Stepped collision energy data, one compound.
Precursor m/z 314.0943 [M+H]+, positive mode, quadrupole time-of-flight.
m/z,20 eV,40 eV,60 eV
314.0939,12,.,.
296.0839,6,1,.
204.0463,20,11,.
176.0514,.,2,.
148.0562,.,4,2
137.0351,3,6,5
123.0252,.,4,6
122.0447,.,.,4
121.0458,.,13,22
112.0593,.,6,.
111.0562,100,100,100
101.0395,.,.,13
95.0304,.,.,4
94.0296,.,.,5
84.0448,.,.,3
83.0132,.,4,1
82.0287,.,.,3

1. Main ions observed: 204.0463 C11H7FNO2+
2. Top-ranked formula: C16H12FN3O3
3. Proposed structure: c1cc(-c2nc(CC(=O)Nc3cnccc3O)co2)ccc1F
